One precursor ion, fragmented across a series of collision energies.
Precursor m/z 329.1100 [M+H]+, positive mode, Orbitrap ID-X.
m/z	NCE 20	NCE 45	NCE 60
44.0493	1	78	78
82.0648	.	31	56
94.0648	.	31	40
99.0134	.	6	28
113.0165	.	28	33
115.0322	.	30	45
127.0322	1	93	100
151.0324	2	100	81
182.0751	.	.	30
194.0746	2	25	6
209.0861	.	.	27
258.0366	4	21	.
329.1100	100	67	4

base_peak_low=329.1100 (C13H21N4O2S2+); base_peak_high=127.0322 (C5H7N2S+)
Major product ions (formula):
258.0366 C9H12N3O2S2+, 194.0746 C9H12N3S+, 182.0751 C8H12N3S+, 151.0324 C7H7N2S+, 127.0322 C5H7N2S+, 115.0322 C4H7N2S+, 113.0165 C4H5N2S+, 99.0134 C4H5NS+
Determine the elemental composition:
C13H20N4O2S2
SMILES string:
O=S(=O)(N1CCCC1)N1CC2CN(c3nccs3)CC2C1
